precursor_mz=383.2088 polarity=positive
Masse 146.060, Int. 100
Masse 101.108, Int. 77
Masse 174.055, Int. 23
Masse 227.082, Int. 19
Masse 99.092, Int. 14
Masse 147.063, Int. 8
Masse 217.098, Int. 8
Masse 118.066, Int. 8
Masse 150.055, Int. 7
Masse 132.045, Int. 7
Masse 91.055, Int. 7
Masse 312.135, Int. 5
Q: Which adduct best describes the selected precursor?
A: [M+H]+
Q: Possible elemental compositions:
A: C21H26N4O3 (+2.7 ppm), C15H28F2N4O5 (-3.3 ppm), C17H30F3N2O2P (+4.8 ppm), C17H32ClFN2O4 (-5.1 ppm), C18H32F2O4S (+6.8 ppm); 59 CHNOPSFCl formulas within 10 ppm
Q: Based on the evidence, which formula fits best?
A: C21H26N4O3
Q: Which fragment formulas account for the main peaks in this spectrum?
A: 174.055 C10H8NO2+, 146.060 C9H8NO+, 101.108 C5H13N2+
Q: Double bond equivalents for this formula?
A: 11
Q: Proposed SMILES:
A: CN1CCN(C(=O)Cc2cccc(NC(=O)c3coc(C4CCC4)n3)c2)CC1
Q: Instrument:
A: Bruker timsTOF Pro 2
Q: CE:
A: 60 eV
Q: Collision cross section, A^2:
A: 196.9
